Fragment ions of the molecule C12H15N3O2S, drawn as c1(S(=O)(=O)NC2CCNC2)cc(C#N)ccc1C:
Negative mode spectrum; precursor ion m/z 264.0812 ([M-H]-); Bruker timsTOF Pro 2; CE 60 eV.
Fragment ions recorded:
63.9624:0.11; 77.9657:0.05; 102.0353:0.07; 114.0354:0.17; 116.0507:0.25; 118.0304:0.08; 131.0374:0.12; 131.0616:0.19; 132.0448:0.07; 132.9991:0.04; 134.0069:1.00; 141.0460:0.15; 154.0533:0.03; 155.0616:0.05; 162.0013:0.14
